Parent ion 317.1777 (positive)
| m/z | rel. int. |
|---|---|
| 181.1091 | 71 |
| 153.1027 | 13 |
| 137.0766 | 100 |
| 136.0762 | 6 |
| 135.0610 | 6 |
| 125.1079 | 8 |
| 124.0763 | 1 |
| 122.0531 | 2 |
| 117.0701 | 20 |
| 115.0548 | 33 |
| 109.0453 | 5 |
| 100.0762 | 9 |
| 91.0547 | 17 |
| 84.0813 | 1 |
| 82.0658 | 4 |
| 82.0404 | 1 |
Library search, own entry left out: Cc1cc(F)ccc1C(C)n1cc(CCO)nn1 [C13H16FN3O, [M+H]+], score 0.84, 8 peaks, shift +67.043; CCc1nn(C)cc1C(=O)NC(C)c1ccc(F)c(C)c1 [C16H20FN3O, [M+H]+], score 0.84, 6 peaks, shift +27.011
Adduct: [M+H]+
So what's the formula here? C17H21FN4O
What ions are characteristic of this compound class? 109.0453 = fluorobenzyl, 91.0547 = benzyl/tropylium
Proposed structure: Cc1cc(F)ccc1C(C)n1cc(CN2CCCCC2=O)nn1
Compound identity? 1-({1-[(1S)-1-(4-fluoro-2-methylphenyl)ethyl]-1H-1,2,3-triazol-4-yl}methyl)piperidin-2-one
Which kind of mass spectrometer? Bruker timsTOF Pro 2
Collision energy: 20/40/60 eV combined
CCS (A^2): 177.7
